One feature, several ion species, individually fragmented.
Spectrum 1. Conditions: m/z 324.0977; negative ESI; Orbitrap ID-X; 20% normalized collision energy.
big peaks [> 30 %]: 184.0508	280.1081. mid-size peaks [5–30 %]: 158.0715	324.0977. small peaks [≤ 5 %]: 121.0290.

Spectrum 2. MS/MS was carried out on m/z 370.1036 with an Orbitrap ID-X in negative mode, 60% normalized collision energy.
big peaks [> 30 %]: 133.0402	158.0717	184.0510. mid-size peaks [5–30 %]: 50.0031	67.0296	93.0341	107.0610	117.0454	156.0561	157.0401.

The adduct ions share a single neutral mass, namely 325.1050 from 324.0977 as [M-H]-; 325.1054 from 370.1036 as [M+HCOO]-.
Best-fit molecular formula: C17H15N3O4
Determine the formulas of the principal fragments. from the [M-H]- precursor, 280.1081 C16H14N3O2-, 184.0508 C10H6N3O-, 158.0715 C9H8N3-, 121.0290 C7H5O2-
SMILES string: Cc1ccc(CC(=O)Nc2cccc(-n3ccc(C(=O)O)n3)c2)o1
